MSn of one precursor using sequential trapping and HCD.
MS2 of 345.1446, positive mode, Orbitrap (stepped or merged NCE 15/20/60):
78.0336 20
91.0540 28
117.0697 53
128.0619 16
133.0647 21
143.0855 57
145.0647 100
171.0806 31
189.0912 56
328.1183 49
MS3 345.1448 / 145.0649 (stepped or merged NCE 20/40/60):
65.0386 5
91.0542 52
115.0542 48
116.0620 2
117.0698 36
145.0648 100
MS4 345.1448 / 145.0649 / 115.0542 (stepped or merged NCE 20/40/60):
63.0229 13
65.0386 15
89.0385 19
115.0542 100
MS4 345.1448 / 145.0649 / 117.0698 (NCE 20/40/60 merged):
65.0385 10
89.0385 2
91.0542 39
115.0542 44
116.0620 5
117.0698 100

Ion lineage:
C18H21N2O5+, minus C8H12N2O4 gives C10H9O+, minus CH2O gives C9H7+
C18H21N2O5+, minus C8H12N2O4 gives C10H9O+, minus CO gives C9H9+
In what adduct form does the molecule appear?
[M+NH4]+
Write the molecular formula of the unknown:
C18H17NO5
Q: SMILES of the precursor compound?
O=C1OC(COc2ccccc2[N+](=O)[O-])CC1Cc1ccccc1
Compound:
3BDO
